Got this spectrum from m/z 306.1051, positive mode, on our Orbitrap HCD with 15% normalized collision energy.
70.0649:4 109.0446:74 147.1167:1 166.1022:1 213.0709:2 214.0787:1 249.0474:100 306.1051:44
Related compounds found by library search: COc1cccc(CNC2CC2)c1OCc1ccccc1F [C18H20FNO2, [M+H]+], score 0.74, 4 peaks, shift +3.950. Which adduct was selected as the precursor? [M+H]+. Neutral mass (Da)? 305.0983. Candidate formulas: C10H19N5O2S2 (-0.6 ppm), C15H13F2N3O2 (+0.8 ppm), C17H17ClFNO (-1.5 ppm), C12H20ClN3O2S (+4.4 ppm); 24 CHNOPSFCl formulas within 5 ppm. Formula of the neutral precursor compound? C17H17ClFNO. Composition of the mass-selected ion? C17H18ClFNO+. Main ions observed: 249.0474 C14H11ClFO+; 109.0446 C7H6F+; 70.0649 C4H8N+. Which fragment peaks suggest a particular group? 109.0446 = fluorobenzyl. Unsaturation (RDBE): 9. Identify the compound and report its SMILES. Fc1ccccc1COc1ccc(Cl)cc1CNC1CC1.
